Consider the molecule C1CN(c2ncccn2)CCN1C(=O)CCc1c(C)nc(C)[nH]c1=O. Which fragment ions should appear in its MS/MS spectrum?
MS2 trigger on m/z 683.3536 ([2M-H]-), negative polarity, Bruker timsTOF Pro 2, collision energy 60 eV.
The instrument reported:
149.072; 10 = C8H9N2O- | 162.043; 7 | 177.067; 100 = C9H9N2O2- | 341.173; 78 = C17H21N6O2-
CCS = 256.2
